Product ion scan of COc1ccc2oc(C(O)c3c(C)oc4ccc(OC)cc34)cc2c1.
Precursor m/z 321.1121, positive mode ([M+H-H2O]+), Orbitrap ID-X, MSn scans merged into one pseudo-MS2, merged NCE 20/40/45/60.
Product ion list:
235.075|13  263.070|12[C17H11O3+]  264.078|11[C17H12O3+]  278.094|19[C18H14O3+]  289.086|9[C19H13O3+]  291.065|9[C18H11O4+]  306.089|14[C19H14O4+]  321.112|100[C20H17O4+]
